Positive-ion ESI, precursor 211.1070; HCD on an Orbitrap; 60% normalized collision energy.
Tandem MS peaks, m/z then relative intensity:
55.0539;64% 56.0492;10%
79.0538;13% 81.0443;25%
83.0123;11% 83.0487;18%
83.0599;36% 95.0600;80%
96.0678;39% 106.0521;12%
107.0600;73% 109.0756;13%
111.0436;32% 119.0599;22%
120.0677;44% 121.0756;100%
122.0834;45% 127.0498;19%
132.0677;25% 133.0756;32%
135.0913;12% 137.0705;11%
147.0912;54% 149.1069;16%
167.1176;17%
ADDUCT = [M+H]+
FRAGMENTS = 147.0912 C9H11N2+; 122.0834 C7H10N2+; 121.0756 C7H9N2+; 120.0677 C7H8N2+; 107.0600 C6H7N2+; 96.0678 C5H8N2+; 95.0600 C5H7N2+; 55.0539 C4H7+
FORMULA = C10H14N2O3
RDBE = 5
SMILES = Cn1ccnc1C1OCCCC1C(=O)O
